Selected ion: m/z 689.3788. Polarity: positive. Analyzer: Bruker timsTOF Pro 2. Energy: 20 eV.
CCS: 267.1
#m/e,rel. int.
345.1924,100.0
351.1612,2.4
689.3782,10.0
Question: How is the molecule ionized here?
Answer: [2M+H]+
Question: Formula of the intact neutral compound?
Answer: C18H24N4O3
Question: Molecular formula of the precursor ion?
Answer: C36H49N8O6+
Question: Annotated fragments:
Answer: 345.1924 C18H25N4O3+
